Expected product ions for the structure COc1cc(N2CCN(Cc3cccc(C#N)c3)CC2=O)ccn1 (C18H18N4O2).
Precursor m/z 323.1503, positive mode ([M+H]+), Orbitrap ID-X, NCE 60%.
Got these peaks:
strong (>30%): 123.0673 137.0704 [C7H9N2O+] 151.0860 [C8H11N2O+]
medium (5-30%): 108.0439 [C6H6NO+] 110.0595 [C6H8NO+] 116.0489 [C8H6N+] 136.0626 [C7H8N2O+]
weak (<5%): 80.0490 [C5H6N+] 119.0598 [C7H7N2+] 121.0391 [C6H5N2O+] 124.0752 135.0548 [C7H7N2O+] 148.0625 [C8H8N2O+] 159.0912 [C10H11N2+]
